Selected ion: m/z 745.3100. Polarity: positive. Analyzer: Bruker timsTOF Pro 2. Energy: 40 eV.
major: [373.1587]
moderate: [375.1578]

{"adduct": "[2M+H]+", "neutral_mass": "372.1508", "formula": "C20H24N2O3S", "rdbe": "10"}
